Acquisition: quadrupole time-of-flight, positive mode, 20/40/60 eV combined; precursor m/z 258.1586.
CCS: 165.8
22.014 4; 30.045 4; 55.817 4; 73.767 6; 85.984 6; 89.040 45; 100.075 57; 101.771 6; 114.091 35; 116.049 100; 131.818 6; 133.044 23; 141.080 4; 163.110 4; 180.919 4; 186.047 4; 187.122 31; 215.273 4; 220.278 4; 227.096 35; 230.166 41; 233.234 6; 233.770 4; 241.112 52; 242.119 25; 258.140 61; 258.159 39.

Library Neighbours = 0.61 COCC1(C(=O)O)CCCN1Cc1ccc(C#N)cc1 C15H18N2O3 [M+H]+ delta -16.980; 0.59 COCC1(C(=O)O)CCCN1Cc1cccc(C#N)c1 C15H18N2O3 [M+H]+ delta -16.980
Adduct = [M+H]+
Neutral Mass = 257.1528
Candidate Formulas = C8H16FN9 (+0.2 ppm), C10H19F4N3 (-0.7 ppm), C7H20FN5O4 (+5.4 ppm), C15H19N3O (-5.8 ppm), C7H21ClFN7 (-6.9 ppm); 6 CHNOPSFCl formulas within 10 ppm
Formula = C15H19N3O
Fragments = 230.166 C14H20N3+; 116.049 C8H6N+; 114.091 C6H12NO+; 100.075 C5H10NO+; 89.040 C7H5+
Smiles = CC1NC(=O)C(C)N(Cc2ccc(C#N)cc2)C1C
Name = 4-[(2,3,6-trimethyl-5-oxopiperazin-1-yl)methyl]benzonitrile
